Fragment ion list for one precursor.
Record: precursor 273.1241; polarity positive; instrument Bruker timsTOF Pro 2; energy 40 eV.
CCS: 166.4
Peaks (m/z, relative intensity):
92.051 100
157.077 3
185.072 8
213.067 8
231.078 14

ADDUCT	[M+H]+
FORMULA	C15H16N2O3
SMILES	CC(C)OC(=O)c1ccn(Cc2ccccn2)c(=O)c1
